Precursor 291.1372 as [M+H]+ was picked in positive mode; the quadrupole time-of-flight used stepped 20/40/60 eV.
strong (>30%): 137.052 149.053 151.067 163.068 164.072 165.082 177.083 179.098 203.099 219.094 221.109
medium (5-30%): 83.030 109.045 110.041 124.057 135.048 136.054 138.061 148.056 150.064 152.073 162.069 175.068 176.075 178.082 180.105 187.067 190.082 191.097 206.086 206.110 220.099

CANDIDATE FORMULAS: C13H15FN6O (+2.7 ppm), C13H23FN2S2 (+4.3 ppm), C13H18N6S (-5.0 ppm), C16H14N6 (+6.6 ppm); 29 CHNOPSFCl formulas within 10 ppm
FORMULA: C13H15FN6O
SMILES: CN1CCCN(C(=O)Cn2cnnn2)c2ccc(F)cc21
